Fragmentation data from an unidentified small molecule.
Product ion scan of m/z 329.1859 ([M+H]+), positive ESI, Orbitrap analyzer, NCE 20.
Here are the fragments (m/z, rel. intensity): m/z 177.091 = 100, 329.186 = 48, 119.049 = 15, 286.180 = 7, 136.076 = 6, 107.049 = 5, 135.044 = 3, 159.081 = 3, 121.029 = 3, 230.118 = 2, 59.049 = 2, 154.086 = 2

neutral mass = 328.1787
fragments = 177.091 C11H13O2+, 136.076 C8H10NO+, 119.049 C8H7O+
formula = C19H24N2O3
rdbe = 9
groups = amide; benzene ring
smiles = CCCCOc1ccccc1C(=O)Nc1onc2c1CC(C)CC2
